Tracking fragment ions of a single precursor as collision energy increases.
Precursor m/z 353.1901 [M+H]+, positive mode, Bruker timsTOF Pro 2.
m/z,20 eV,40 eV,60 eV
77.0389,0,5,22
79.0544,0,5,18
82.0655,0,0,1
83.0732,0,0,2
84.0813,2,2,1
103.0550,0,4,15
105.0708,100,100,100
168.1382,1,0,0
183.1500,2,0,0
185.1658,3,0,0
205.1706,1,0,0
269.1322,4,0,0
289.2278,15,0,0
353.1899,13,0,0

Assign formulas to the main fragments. 105.0708 C8H9+; 103.0550 C8H7+; 79.0544 C6H7+; 77.0389 C6H5+. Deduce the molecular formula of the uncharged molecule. C18H28N2O3S. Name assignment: N-[1-(3-methylbutanoyl)piperidin-4-yl]-1-(2-methylphenyl)methanesulfonamide. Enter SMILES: Cc1ccccc1CS(=O)(=O)NC1CCN(C(=O)CC(C)C)CC1.
